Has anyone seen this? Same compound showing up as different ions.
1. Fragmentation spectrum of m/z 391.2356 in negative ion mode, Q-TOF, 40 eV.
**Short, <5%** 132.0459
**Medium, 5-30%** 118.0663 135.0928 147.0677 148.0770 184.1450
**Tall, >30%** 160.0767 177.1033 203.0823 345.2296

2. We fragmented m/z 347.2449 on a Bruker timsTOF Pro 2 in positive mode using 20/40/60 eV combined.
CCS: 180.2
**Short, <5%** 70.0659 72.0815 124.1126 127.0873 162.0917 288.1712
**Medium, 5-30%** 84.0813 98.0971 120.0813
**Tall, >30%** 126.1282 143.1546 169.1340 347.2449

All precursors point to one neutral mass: 346.2374 from 391.2356 as [M+HCOO]-, 346.2376 from 347.2449 as [M+H]+.
{"formula": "C19H30N4O2", "fragments": "from the [M+H]+ precursor, 169.1340 C9H17N2O+; 143.1546 C8H19N2+; 126.1282 C8H16N+; 120.0813 C8H10N+; 84.0813 C5H10N+", "smiles": "c1cc(NC(C)=O)ccc1CCNC(=O)NC1CCN(CCC)CC1"}
